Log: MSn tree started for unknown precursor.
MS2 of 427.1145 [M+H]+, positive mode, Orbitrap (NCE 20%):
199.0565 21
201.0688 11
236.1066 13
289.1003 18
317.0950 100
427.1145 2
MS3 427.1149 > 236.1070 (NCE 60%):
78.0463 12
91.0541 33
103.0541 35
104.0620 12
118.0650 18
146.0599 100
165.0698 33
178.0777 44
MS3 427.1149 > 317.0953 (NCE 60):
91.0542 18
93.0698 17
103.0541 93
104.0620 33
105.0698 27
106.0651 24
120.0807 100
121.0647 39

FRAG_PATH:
C22H23N2O3S2+ -(C6H9NO2S2)-> C16H14NO+
C22H23N2O3S2+ -(C6H6S)-> C16H17N2O3S+
{"formula": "C22H22N2O3S2", "class": "Benzene and substituted derivatives / Benzenesulfonamides", "smiles": "NS(=O)(=O)c1ccc(CCNC(=O)C(Sc2ccccc2)c2ccccc2)cc1"}
